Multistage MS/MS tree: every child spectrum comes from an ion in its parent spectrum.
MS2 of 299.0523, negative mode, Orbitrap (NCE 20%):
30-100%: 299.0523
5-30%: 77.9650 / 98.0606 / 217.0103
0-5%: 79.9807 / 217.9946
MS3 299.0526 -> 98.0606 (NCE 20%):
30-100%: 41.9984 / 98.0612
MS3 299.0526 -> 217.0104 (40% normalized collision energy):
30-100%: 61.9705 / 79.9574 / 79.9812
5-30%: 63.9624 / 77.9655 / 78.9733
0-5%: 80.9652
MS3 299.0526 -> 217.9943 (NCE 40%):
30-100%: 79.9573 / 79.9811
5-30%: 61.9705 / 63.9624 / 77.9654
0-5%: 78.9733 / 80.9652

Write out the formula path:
C12H15N2O3S2- -(C7H7NO2S2)-> C5H8NO-
C12H15N2O3S2- -(C5H6O)-> C7H9N2O2S2-
In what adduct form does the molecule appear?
[M-H]-
Molecular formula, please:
C12H16N2O3S2
Which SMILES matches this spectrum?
C(C(=O)NS(=O)(=O)N1CCc2sccc2C1)C1CC1
